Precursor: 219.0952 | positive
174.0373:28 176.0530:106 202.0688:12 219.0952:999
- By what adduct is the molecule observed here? [M+H]+
- What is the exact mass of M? 218.0878
- Formulas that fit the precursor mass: C12H14N2S (+0.7 ppm), C11H16ClFO (+2.5 ppm), C10H16FO2P (+3.3 ppm), C9H15FN2OS (-4.5 ppm); 5 CHNOPSFCl formulas within 5 ppm
- Deduce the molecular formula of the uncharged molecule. C12H14N2S
- Any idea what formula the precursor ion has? C12H15N2S+
- Assign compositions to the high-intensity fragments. 176.0530 C10H10NS+
- Structure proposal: c1cc(N2CCNCC2)c2ccsc2c1
- Which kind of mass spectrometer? Orbitrap ID-X
- Collision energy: NCE 20
